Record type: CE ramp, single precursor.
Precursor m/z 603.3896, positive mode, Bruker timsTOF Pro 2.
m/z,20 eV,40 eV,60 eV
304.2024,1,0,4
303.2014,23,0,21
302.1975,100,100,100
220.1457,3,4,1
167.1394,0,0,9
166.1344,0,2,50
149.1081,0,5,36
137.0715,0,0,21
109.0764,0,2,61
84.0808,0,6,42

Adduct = [2M+H]+
Formula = C16H23N5O
Smiles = Cc1n[nH]c(C)c1CC(=O)N1CCCCC1c1cnn(C)c1
